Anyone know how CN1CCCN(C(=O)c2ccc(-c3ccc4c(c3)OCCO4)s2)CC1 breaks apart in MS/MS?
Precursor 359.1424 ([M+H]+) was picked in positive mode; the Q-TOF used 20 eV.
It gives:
strong (>30%): 359.1433 [C19H23N2O3S+] 245.0277 [C13H9O3S+]
medium (5-30%): 302.0852 [C16H16NO3S+] 141.1031 [C7H13N2O+]
weak (<5%): 113.0718 [C5H9N2O+]
